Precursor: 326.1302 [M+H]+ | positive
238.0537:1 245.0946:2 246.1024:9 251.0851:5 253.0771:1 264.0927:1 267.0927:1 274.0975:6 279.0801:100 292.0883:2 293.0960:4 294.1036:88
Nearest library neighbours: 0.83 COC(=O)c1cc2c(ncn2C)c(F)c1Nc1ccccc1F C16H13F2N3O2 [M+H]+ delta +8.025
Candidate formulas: C18H16FN3O2 (+0.8 ppm), C11H16FN9S (-1.3 ppm), C12H22Cl2FN5 (-2.2 ppm), C21H15N3O (+4.3 ppm); 25 CHNOPSFCl formulas within 5 ppm
Neutral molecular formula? C18H16FN3O2
Annotated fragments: 294.1036 C17H13FN3O+, 293.0960 C17H12FN3O+, 274.0975 C17H12N3O+, 246.1024 C16H12N3+
Substructures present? ester, methoxy, aniline nitrogen, benzene ring, pyridine, aryl fluoride
Best-matching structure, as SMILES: COC(=O)c1cnc2nc(C)ccc2c1Nc1cc(F)ccc1C
Known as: methyl 4-[(5-fluoro-2-methylphenyl)amino]-7-methyl-1,8-naphthyridine-3-carboxylate
Instrument: Orbitrap ID-X
Which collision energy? NCE 60
